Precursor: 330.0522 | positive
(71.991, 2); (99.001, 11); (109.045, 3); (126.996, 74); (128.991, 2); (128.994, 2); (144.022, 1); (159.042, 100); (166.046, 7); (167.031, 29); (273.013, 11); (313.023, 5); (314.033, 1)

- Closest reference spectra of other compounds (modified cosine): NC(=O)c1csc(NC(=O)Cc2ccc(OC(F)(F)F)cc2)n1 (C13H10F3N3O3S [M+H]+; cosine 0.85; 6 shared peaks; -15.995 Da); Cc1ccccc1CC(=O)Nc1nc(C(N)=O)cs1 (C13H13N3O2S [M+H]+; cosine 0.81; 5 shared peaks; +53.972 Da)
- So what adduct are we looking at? [M+H]+
- Candidate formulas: C13H10F3N3O2S (+1.0 ppm), C12H15ClF3NO2S (-4.5 ppm), C10H11N5O6S (+5.8 ppm), C9H13ClFN3O7 (+7.0 ppm), C8H17ClN5O3PS (-8.8 ppm); 89 CHNOPSFCl formulas within 10 ppm
- Formula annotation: C13H10F3N3O2S
- Parent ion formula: C13H11F3N3O2S+
- Canonical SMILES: NC(=O)c1csc(NC(=O)Cc2cccc(C(F)(F)F)c2)n1
- Which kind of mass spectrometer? Bruker timsTOF Pro 2
- CE: 40 eV
- Collision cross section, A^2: 172.0
